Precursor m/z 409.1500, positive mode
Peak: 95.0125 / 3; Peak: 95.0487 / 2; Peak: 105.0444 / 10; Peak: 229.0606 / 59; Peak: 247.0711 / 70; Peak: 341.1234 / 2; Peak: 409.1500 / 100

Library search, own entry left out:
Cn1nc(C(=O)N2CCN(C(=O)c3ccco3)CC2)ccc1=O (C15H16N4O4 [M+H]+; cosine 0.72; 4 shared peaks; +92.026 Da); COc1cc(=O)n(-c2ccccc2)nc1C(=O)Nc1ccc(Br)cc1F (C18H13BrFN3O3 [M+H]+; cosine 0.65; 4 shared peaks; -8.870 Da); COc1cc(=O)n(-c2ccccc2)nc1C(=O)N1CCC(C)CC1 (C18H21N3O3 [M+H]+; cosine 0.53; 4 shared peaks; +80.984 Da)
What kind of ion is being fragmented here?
[M+H]+
Elemental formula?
C21H20N4O5
Annotate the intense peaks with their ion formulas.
229.0606 C12H9N2O3+; 105.0444 C6H5N2+
Give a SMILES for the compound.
COc1cc(=O)n(-c2ccccc2)nc1C(=O)N1CCN(C(=O)c2ccco2)CC1
Instrument:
Orbitrap ID-X
Which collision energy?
NCE 20%
